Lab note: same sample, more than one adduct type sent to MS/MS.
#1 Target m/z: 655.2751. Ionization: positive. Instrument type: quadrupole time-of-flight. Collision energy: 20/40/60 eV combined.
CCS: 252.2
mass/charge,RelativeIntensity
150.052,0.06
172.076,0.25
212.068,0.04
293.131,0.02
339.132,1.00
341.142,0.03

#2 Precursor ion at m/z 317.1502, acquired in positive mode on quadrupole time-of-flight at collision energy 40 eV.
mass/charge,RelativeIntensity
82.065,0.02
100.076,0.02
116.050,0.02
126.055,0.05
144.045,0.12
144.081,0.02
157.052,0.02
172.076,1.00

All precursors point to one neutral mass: 316.1429 from 655.2751 as [2M+Na]+, 316.1429 from 317.1502 as [M+H]+.
1. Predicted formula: C17H20N2O4
2. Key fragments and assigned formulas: from the [M+H]+ precursor, 172.076 C11H10NO+; 144.045 C9H6NO+; 126.055 C6H8NO2+
3. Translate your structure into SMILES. CCn1cc(C(=O)N2CCCC(O)(C(=O)O)C2)c2ccccc21
